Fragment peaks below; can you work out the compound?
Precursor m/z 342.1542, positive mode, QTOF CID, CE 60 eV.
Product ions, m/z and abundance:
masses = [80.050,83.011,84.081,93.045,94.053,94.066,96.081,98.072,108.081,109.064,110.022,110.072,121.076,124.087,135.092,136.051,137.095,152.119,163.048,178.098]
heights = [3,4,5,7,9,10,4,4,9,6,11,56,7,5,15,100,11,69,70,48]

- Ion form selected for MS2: [M+H]+
- Formula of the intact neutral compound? C15H18F3N5O
- Putative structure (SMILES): n1c(CC(=O)Nc2c3c(nn2C)CCCC3)ccn1CC(F)(F)F
